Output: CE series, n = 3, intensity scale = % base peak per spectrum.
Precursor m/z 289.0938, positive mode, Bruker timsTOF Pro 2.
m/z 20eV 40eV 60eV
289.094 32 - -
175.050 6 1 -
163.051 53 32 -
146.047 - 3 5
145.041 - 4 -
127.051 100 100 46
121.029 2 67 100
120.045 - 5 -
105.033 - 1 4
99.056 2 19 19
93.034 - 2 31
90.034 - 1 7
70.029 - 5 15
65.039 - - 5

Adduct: [M+H]+
Formula: C13H12N4O4
Smiles: O=C(COc1ccc(-c2nnco2)cc1)N1CCNC1=O
